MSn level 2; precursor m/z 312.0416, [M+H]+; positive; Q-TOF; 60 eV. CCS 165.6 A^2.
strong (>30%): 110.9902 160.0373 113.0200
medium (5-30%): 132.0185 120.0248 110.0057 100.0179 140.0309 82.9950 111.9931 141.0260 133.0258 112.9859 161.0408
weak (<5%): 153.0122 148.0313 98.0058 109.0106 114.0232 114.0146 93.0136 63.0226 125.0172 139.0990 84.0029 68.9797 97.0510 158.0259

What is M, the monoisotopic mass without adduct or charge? 311.0340
Which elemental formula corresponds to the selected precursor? C13H9F3N3OS+
Base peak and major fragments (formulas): 160.0373 C7H5F3N+, 153.0122 C6H5N2OS+, 140.0309 C7H4F2N+, 133.0258 C6H4F3+, 120.0248 C7H3FN+, 113.0200 C6H3F2+, 82.9950 C4H3S+
Peak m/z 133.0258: C6H4F3+
Going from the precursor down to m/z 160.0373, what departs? C6H4N2OS
Determine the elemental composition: C13H8F3N3OS
Compute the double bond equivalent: 10
Functional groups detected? aniline nitrogen, benzene ring, thiophene, aryl fluoride
Propose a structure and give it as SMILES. Fc1cc(F)c(NCc2nnc(-c3cccs3)o2)cc1F
